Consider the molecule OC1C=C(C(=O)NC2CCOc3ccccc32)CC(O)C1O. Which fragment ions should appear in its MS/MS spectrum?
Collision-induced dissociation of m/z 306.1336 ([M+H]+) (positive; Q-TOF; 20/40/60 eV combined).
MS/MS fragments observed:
# LARGE (> 30 %)
105.070 [C8H9+] / 133.065 [C9H9O+]
# MEDIUM (5–30 %)
77.039 [C6H5+]
# SMALL (≤ 5 %)
103.055 [C8H7+] / 138.055 [C7H8NO2+] / 156.066 [C7H10NO3+] / 174.077 [C7H12NO4+]
Ion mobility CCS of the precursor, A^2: 252.2
